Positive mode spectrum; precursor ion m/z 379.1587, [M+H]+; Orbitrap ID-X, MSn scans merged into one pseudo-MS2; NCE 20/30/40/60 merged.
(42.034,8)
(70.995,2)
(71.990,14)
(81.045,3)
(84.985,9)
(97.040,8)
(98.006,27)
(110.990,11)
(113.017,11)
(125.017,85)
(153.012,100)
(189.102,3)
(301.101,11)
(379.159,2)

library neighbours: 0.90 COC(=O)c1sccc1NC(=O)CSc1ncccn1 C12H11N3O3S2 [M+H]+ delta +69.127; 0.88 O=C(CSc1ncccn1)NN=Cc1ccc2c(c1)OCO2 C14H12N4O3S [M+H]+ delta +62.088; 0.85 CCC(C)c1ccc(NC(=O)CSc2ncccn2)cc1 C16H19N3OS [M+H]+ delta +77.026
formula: C21H22N4OS
fragments: 153.012 C6H5N2OS+, 125.017 C5H5N2S+, 113.017 C4H5N2S+, 71.990 C2H2NS+, 42.034 C2H4N+
smiles: S(CC(=O)Nc1c(C#N)c2c(c3c1CCCC3)CCCC2)c1ncccn1
